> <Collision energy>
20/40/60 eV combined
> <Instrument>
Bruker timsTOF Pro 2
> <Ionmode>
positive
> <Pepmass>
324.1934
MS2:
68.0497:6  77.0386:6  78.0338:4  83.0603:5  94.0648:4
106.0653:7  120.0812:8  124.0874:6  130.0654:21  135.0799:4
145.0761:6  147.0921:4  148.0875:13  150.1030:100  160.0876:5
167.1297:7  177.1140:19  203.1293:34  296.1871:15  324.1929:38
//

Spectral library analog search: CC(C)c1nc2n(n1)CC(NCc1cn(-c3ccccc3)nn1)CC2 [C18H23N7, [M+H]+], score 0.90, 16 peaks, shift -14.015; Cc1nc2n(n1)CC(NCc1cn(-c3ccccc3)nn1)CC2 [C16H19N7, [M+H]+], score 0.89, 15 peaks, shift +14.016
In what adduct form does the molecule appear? [M+H]+
So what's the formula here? C17H21N7
Structure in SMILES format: CCc1nc2n(n1)CC(NCc1cn(-c3ccccc3)nn1)CC2
